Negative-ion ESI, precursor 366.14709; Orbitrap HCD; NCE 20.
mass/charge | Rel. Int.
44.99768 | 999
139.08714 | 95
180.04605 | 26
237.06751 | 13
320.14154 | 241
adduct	[M+HCOO]-
neutral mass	321.1489
candidate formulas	C16H20FN3O3 (+0.1 ppm), C13H25Cl2N5 (+0.6 ppm), C14H22F3N3S (+0.7 ppm), C12H19N9S (+1.5 ppm); 18 CHNOPSFCl formulas within 5 ppm
formula	C16H20FN3O3
groups	lactam; methoxy; urea; benzene ring; piperazine; aryl fluoride
smiles	O(C)c1cc(F)cc(CNC(=O)N2CCN(C3CC3)C(=O)C2)c1
name	4-cyclopropyl-N-[(3-fluoro-5-methoxyphenyl)methyl]-3-oxopiperazine-1-carboxamide
